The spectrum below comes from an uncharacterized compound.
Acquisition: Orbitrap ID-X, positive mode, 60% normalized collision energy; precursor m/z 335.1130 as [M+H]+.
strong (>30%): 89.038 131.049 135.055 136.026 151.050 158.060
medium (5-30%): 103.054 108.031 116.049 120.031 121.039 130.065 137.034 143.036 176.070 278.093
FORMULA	C18H14N4O3
SMILES	O=c1c2ccccc2cc(-c2nc(-c3ccc(OC)nc3)no2)n1C
